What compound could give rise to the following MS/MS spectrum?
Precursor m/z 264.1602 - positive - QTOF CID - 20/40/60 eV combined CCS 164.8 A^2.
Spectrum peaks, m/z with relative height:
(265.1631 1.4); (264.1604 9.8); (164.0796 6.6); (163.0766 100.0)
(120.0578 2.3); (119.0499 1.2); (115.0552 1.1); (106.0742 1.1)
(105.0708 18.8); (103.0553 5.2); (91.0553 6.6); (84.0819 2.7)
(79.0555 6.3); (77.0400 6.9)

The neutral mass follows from [M+H]+ as 264.1602 - 1.0073 = 263.1529 Da.
Exam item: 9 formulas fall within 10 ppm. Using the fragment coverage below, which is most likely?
C8H21N7OS +0.4 ppm, 64%
C15H21NO3 +3.0 ppm, 86%
C9H22N5O2P +6.9 ppm, 74%
C8H18FN7O2 +8.8 ppm, 75%
Fragment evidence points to C15H21NO3; deviation +3.0 ppm, 6 rings plus double bonds.
The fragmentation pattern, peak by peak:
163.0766 C10H11O2+, loss of C5H11NO
105.0708 C8H9+, loss of C7H13NO3
103.0553 C8H7+, loss of C7H15NO3
91.0553 C7H7+, loss of C8H15NO3
77.0400 C6H5+, loss of C9H17NO3; phenyl
Interpreted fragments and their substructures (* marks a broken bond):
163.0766 *C(=O)c1cc(C)c(OC)c(C)c1
105.0708 *c1cc(C)c(*)c(C)c1
103.0553 *c1cc(C)c(*)c(C)c1
The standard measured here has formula C15H21NO3 and structure COc1c(C)cc(C(=O)N2CCCC2CO)cc1C.
